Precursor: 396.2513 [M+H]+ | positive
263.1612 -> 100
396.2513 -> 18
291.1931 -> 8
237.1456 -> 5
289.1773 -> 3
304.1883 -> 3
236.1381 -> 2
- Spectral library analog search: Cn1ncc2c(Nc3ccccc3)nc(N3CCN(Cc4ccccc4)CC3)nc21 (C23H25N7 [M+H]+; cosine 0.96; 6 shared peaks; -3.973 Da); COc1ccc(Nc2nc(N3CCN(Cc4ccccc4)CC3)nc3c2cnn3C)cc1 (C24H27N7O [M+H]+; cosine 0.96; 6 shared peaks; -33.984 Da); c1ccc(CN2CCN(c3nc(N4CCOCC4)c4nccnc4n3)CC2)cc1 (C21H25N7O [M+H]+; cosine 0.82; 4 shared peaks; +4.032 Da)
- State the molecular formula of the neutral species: C21H29N7O
- Fragment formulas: 291.1931 C14H23N6O+, 263.1612 C12H19N6O+, 237.1456 C10H17N6O+
- What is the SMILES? COCCCNc1nc(N2CCN(Cc3ccccc3)CC2)nc2c1cnn2C
- Instrument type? Orbitrap ID-X
- Collision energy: NCE 30%
